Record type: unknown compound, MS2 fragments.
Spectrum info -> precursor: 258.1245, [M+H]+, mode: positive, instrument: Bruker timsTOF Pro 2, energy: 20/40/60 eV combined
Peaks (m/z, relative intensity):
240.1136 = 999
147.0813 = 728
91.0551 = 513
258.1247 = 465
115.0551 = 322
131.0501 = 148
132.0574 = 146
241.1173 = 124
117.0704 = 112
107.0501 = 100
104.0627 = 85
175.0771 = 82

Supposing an [M+H]+ ion, M works out to 258.1245 - 1.0073 = 257.1172 Da.
Note: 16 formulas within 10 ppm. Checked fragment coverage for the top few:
C11H16FN3O3 -1.3 ppm, 82%
C6H17ClFN7O +2.0 ppm, 80%
C14H15N3O2 +3.1 ppm, 96%
C9H15F4N3O +8.2 ppm, 58%
C7H12FN9O +9.1 ppm, 94%
Result: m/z 175.0771 explained (C11H11O2+, C14H15N3O2); not explained (C7H12FN9O).
Consensus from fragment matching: C14H15N3O2 (+3.1 ppm error, RDBE 9).
Major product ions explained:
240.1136 C14H14N3O+, loss of water (H2O)
147.0813 C10H11O+, loss of C4H5N3O
131.0501 C9H7O+, loss of C5H9N3O
115.0551 C9H7+, loss of C5H9N3O2
91.0551 C7H7+, loss of C7H9N3O2
Each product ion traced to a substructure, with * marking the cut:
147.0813 *C1(c2cccc(OC)c2)CC1
131.0501 *Oc1cccc(C2(*)CC2)c1
115.0551 *c1cccc(C2(*)CC2)c1
So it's COc1cccc(C2(C(=O)Nc3cc[nH]n3)CC2)c1, which fits C14H15N3O2.
